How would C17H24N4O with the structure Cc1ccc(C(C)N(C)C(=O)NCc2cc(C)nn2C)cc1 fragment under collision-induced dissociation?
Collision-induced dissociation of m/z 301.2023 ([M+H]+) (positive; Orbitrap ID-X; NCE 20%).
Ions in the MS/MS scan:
97.0761(80) "C5H9N2+"; 109.0762(4) "C6H9N2+"; 119.0857(93) "C9H11+"; 150.1279(3) "C10H16N+"; 152.0820(100) "C7H10N3O+"; 183.1245(20) "C8H15N4O+"; 301.2030(65) "C17H25N4O+"
